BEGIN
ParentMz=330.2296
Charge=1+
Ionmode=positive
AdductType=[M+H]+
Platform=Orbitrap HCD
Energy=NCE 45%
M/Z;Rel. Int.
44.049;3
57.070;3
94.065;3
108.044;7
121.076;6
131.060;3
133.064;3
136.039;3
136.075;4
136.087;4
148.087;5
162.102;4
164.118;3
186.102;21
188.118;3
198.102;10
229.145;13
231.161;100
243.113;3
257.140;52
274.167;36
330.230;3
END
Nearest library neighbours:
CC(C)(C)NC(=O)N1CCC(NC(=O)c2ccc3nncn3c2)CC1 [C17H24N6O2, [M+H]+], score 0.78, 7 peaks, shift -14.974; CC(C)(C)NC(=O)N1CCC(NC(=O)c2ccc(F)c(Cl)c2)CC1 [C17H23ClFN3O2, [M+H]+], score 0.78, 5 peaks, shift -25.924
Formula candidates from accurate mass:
C15H28FN5O2 (-1.2 ppm), C18H27N5O (+2.3 ppm), C18H35NS2 (+3.7 ppm); 7 CHNOPSFCl formulas within 5 ppm
Give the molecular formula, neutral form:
C18H27N5O
Give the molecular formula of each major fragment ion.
274.167 C14H20N5O+; 257.140 C14H17N4O+; 231.161 C13H19N4+
Enter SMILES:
CC(C)(C)NC(=O)N1CC2CN(c3ccc(C4CC4)nn3)CC2C1
